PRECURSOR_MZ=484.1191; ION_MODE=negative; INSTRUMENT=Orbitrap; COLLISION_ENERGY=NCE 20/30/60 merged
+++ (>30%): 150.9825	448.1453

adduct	[M+Cl]-
neutral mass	449.1497
candidate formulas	C21H22F3N5OS (0.0 ppm), C23H28FNO3S2 (+0.5 ppm), C14H22F2N9O4P (-0.8 ppm), C23H23ClF3N3O (+3.4 ppm); 112 CHNOPSFCl formulas within 5 ppm
formula	C21H22F3N5OS
smiles	O=C(c1ccc(C(F)(F)F)s1)N1CCC2(C1)Nc1cccnc1N=C2NC1CCCC1
